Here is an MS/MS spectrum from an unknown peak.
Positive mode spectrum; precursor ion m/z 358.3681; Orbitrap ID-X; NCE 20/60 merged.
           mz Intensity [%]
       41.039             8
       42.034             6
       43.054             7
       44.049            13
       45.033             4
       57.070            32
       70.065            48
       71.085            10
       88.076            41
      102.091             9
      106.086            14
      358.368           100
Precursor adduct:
[M+H]+
Neutral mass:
357.3607
What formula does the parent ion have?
C22H48NO2+
What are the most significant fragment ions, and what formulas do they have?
106.086 C4H12NO2+; 102.091 C5H12NO+; 88.076 C4H10NO+; 71.085 C5H11+; 70.065 C4H8N+; 57.070 C4H9+; 44.049 C2H6N+; 41.039 C3H5+
Any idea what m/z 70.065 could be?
C4H8N+
Interpret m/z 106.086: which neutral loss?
C18H36
Is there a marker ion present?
57.070 = butyl cation
Best-fit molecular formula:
C22H47NO2
Rings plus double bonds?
0
Based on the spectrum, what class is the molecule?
Organic nitrogen compounds > Organonitrogen compounds > Amines
List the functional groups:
alcohol, tertiary amine, long alkyl chain
Structure, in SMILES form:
CCCCCCCCCCCCCCCCCCN(CCO)CCO
What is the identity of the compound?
Stearyldiethanolamine
